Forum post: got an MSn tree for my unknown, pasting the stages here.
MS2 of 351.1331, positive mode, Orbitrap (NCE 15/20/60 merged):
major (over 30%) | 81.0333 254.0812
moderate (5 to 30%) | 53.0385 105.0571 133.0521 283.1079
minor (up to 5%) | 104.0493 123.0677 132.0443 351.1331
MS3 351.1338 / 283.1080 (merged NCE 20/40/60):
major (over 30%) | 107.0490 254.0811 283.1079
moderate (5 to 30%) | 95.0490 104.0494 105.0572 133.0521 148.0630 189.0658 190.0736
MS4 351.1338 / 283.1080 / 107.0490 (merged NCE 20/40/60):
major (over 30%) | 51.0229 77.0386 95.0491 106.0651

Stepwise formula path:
C20H19N2O4+, minus C4H4O gives C16H15N2O3+, minus C9H8N2O2 gives C7H7O+
ADDUCT: [M+H]+
FORMULA: C20H18N2O4
SMILES: O=C(COc1ccccc1)Nc1cccc(C(=O)NCc2ccco2)c1
NAME: N-(2-furylmethyl)-3-[(phenoxyacetyl)amino]benzamide
